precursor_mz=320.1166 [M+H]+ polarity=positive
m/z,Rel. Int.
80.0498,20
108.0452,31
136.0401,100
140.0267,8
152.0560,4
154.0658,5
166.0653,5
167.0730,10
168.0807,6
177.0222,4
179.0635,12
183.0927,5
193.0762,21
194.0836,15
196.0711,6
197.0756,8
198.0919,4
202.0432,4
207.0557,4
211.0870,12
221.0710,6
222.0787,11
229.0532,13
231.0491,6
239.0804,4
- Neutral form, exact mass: 319.1088
- Which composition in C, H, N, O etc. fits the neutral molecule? C16H18ClN3O2
- Ion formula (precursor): C16H19ClN3O2+
- Assign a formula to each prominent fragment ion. 136.0401 C7H6NO2+, 108.0452 C6H6NO+, 80.0498 C5H6N+
- Which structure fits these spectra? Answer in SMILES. Cc1ccc(C(=O)Nc2ccc(Cl)c(CN(C)C)c2)c(=O)[nH]1
- Name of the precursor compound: N-{4-chloro-3-[(dimethylamino)methyl]phenyl}-6-methyl-2-oxo-1,2-dihydropyridine-3-carboxamide
- Which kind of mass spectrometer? Bruker timsTOF Pro 2
- Energy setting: 60 eV
- CCS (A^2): 178.7
